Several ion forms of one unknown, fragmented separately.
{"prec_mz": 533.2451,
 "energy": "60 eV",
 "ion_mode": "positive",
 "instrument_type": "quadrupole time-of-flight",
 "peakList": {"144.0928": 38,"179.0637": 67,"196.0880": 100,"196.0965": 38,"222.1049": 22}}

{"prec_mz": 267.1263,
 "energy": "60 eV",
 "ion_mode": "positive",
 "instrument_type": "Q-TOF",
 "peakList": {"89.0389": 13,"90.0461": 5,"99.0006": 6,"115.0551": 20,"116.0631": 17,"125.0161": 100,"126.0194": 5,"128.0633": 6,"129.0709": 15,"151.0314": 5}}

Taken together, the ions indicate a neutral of 266.1189 from 533.2451 as [2M+H]+, 266.1190 from 267.1263 as [M+H]+.
- What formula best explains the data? C14H19ClN2O
- Write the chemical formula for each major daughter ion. from the [M+H]+ precursor, 129.0709 C10H9+, 125.0161 C7H6Cl+, 116.0631 C9H8+, 115.0551 C9H7+, 89.0389 C7H5+
- Give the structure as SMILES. CC(N)C(=O)N1CCCC1Cc1ccccc1Cl
